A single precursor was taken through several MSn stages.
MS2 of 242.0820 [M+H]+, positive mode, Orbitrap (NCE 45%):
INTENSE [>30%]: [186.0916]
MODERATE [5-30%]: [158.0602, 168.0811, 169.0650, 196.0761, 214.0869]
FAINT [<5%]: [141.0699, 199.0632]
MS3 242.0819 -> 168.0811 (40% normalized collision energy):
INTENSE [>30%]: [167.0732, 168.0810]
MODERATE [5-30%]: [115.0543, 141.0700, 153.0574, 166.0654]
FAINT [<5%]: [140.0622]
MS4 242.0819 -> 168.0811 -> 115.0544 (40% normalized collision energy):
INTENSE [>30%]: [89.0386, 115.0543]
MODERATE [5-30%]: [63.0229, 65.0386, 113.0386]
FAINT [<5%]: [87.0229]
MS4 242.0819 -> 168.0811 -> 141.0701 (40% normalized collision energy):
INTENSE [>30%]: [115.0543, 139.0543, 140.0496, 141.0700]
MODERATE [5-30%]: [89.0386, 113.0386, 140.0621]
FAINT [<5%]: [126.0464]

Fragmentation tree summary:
C14H12NO3+ -(C2H2O3)-> C12H10N+ -(C3H3N)-> C9H7+
C14H12NO3+ -(C2H2O3)-> C12H10N+ -(CHN)-> C11H9+
{"formula": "C14H11NO3", "smiles": "CC1(C)C(=O)NC2=C1C(=O)C(=O)c1ccccc12"}
